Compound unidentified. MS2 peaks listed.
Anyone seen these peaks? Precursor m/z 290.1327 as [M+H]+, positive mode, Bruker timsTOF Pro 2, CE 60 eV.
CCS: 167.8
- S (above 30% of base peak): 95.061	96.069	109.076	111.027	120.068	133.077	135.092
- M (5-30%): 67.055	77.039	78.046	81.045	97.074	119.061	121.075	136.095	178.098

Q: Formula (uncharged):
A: C15H19N3OS
Q: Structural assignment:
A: Cc1cn2c(n1)CCC(NC(=O)C(C)c1ccsc1)C2
